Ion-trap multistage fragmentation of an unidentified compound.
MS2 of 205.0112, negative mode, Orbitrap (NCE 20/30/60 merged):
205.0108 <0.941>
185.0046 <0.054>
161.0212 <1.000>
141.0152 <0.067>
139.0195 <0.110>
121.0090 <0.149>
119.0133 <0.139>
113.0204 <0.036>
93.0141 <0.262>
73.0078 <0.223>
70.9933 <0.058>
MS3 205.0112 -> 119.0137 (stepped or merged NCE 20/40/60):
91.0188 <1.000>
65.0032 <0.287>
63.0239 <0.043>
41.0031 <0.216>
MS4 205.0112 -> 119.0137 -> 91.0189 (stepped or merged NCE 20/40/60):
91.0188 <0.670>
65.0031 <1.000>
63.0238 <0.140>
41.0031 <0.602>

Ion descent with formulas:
C8H4F3O3- -(CHF3O)-> C7H3O2- -(CO)-> C6H3O-
Adduct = [M-H]-
Formula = C8H5F3O3
Smiles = O=C(O)c1ccc(C(F)(F)F)c(O)c1
